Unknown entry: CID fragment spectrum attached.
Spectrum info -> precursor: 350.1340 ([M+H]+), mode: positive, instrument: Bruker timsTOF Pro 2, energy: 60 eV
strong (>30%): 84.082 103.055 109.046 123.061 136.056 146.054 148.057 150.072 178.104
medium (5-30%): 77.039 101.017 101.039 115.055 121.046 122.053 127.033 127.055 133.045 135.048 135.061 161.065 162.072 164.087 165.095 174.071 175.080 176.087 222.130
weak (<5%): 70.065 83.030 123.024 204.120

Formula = C17H20FN3O2S
Smiles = CC1CN(C(C)C(=O)Nc2nccs2)CC(c2ccc(F)cc2)O1
